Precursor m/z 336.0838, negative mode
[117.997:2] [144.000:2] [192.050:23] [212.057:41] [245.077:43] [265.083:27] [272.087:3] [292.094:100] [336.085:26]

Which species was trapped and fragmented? [M-H]-
Which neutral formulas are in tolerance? C12H17F2N3O4S (+0.9 ppm), C11H15F3N5O2P (-1.4 ppm), C8H21Cl2N5O5 (-2.7 ppm), C14H19Cl2F2N3 (-4.0 ppm); 85 CHNOPSFCl formulas within 10 ppm
From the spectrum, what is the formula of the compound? C12H17F2N3O4S
Major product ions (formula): 292.094 C11H16F2N3O2S-, 245.077 C10H14FN2O2S-, 212.057 C7H12F2NO2S-
What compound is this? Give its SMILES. CC1CN(S(=O)(=O)c2cnn(CC(=O)O)c2)CC(C)C1(F)F
Annotated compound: 2-{4-[(4,4-difluoro-3,5-dimethylpiperidin-1-yl)sulfonyl]-1H-pyrazol-1-yl}acetic acid
Instrument: Bruker timsTOF Pro 2
CE: 20 eV
CCS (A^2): 169.2
